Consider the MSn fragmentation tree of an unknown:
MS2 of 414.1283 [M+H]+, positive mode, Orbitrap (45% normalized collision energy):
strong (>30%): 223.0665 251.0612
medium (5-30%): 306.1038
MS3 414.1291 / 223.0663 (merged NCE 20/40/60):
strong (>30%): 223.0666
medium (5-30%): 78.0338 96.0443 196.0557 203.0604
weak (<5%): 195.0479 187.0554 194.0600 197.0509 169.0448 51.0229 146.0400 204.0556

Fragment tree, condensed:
C21H21FN3O3S+, minus C7H13NO3S gives C14H8FN2+
{"formula": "C21H20FN3O3S", "smiles": "COC(=O)C(CCSC)NC(=O)c1cc(-c2ccccn2)nc2cc(F)ccc12"}
